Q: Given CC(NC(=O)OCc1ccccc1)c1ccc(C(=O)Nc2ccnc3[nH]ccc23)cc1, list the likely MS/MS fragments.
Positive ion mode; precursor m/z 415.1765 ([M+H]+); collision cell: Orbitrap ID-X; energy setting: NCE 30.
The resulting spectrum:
> 30 %: 91.0541 [C7H7+]
5–30 %: 354.1597 / 225.1022 / 192.0653 [C10H10NO3+] / 415.1762 [C24H23N4O3+] / 371.1863 [C23H23N4O+] / 135.0552 / 264.1127 [C16H14N3O+]
≤ 5 %: 136.0756 [C8H10NO+] / 148.0755 [C9H10NO+]
